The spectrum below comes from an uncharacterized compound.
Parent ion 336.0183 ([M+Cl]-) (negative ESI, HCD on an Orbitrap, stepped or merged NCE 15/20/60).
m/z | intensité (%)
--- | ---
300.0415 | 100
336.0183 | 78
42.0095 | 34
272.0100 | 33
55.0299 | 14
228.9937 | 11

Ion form [M+Cl]-; neutral M computed as 336.0183 - 34.9694 = 301.0489.
Taking C11H13Cl2N5O from the 30 candidates at 5 ppm (-2.7 ppm error, RDBE 7).
Assigned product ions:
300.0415 C11H12Cl2N5O-, loss of hydrogen chloride (ClH)
272.0100 C9H8Cl2N5O-, loss of C2H5Cl
Likely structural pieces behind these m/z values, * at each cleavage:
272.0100 *Oc1c(Cl)cc(Cl)cc1CNc1nnnn1C
The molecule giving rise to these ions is CCOc1c(Cl)cc(Cl)cc1CNc1nnnn1C (C11H13Cl2N5O).
